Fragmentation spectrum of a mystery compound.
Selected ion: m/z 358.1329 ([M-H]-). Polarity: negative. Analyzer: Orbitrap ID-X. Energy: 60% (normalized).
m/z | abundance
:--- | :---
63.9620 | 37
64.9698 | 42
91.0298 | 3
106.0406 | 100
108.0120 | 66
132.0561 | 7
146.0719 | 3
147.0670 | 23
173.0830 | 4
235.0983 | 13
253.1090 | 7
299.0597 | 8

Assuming [M-H]-, what neutral mass results? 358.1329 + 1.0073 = 359.1402 Da.
Of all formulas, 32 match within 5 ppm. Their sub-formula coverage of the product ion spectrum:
C14H19F2N5O4 -0.9 ppm, 65%
C15H20F3N5S +2.9 ppm, 65%
C17H21N5O2S -4.0 ppm, 99%
C15H15F2N9 -4.7 ppm, 71%
The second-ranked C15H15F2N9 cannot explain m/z 64.9698, whereas C17H21N5O2S assigns it as HO2S-.
Since C17H21N5O2S explains more fragment intensity than any rival, it was chosen (-4.0 ppm, RDBE 10).
Which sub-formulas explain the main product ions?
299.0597 C14H11N4O2S-, loss of C3H9N
235.0983 C14H11N4-, loss of C3H9NO2S
173.0830 C9H9N4-, loss of C8H11NO2S
147.0670 C7H7N4-, loss of C10H13NO2S
146.0719 C8H8N3-, loss of C9H12N2O2S
132.0561 C7H6N3-, loss of C10H14N2O2S
108.0120 C2H6NO2S-, loss of C15H14N4
64.9698 HO2S-, loss of C17H19N5
63.9620 O2S-, loss of C17H20N5
Fragment-to-structure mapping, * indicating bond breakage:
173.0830 *C(C)Nc1nccn2nc(C)cc12
147.0670 *Nc1nccn2nc(C)cc12
132.0561 *c1nccn2nc(C)cc12
108.0120 *S(=O)(=O)N(C)C
It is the C17H21N5O2S compound drawn as Cc1cc2c(NC(C)c3cccc(S(=O)(=O)N(C)C)c3)nccn2n1.
